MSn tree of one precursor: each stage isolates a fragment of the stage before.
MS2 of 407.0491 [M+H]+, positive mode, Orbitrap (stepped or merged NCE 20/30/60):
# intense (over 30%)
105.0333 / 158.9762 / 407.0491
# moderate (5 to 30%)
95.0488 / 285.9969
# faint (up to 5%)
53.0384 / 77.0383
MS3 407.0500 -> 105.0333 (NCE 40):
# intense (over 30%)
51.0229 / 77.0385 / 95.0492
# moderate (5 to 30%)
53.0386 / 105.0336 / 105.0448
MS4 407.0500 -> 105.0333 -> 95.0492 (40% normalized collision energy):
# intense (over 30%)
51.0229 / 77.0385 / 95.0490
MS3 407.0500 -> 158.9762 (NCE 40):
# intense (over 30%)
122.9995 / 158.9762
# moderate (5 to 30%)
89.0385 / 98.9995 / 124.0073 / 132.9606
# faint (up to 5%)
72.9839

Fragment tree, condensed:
C18H17Cl2N4OS+ -(C11H12Cl2N4S)-> C7H5O+
C18H17Cl2N4OS+ -(C11H12N4OS)-> C7H5Cl2+
Q: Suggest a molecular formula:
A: C18H16Cl2N4OS
Q: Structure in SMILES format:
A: Cn1c(CNC(=O)c2ccccc2)nnc1SCc1ccc(Cl)c(Cl)c1
